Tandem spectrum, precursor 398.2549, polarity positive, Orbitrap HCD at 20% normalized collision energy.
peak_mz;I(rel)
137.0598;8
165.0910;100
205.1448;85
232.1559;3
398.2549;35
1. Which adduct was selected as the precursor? [M+H]+
2. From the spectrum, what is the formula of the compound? C22H31N5O2
3. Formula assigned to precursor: C22H32N5O2+
4. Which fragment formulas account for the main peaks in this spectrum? 205.1448 C11H17N4+, 165.0910 C10H13O2+, 137.0598 C8H9O2+
5. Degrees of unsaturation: 10
6. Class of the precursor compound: Diazinanes / Piperazines
7. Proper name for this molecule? 1-{6-[(4-ETHOXY-3-METHOXYPHENYL)METHYL]-5H,6H,7H,8H-PYRIDO[4,3-D]PYRIMIDIN-2-YL}-4-METHYLPIPERAZINE
8. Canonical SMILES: CCOc1ccc(CN2CCc3nc(N4CCN(C)CC4)ncc3C2)cc1OC
